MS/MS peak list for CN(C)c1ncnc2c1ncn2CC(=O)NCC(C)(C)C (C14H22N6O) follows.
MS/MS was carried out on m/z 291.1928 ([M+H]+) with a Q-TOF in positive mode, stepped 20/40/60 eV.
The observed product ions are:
291.194 = 1.000 (C14H23N6O+)
164.094 = 0.648 (C7H10N5+)
176.093 = 0.043 (C8H10N5+)
121.052 = 0.038 (C5H5N4+)
177.101 = 0.033
120.043 = 0.032
204.089 = 0.028 (C9H10N5O+)
Collision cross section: 175.1
